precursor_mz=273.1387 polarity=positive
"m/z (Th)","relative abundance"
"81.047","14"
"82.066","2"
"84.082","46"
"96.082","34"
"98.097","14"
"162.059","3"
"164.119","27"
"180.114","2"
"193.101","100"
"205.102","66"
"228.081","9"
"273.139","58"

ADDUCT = [M+H]+
CANDIDATE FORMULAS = C8H21FN4O3S (-1.5 ppm), C11H20N4O2S (+2.7 ppm), C10H22ClFN2O3 (+4.1 ppm), C18H21Cl (-6.4 ppm), C13H21ClN2O2 (+8.3 ppm); 17 CHNOPSFCl formulas within 10 ppm
FORMULA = C11H20N4O2S
FRAGMENTS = 205.102 C8H17N2O2S+; 193.101 C7H17N2O2S+; 164.119 C9H14N3+; 96.082 C6H10N+; 84.082 C5H10N+
DIAGNOSTIC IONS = 84.082 = tetrahydropyridinium (piperidine type)
RDBE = 4
GROUPS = tertiary amine; sulfonamide; piperidine; imidazole
SMILES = C1CCC(S(=O)(=O)N(C)C)CN1Cc1ncc[nH]1
INSTRUMENT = Bruker timsTOF Pro 2
COLLISION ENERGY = 20/40/60 eV combined
CCS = 158.1
